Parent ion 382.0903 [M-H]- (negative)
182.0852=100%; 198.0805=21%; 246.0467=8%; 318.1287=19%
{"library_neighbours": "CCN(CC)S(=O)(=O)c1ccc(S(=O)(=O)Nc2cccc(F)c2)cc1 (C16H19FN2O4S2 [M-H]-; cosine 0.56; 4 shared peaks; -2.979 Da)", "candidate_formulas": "C16H21N3O4S2 (+0.6 ppm), C10H15F2N7O7 (-6.6 ppm), C15H24Cl2FN3OS (-6.6 ppm); 143 CHNOPSFCl formulas within 10 ppm", "formula": "C16H21N3O4S2", "smiles": "CCN(CC)S(=O)(=O)c1ccc(S(=O)(=O)Nc2ncccc2C)cc1", "instrument": "Bruker timsTOF Pro 2", "collision_energy": "40 eV", "ccs": "186.9"}
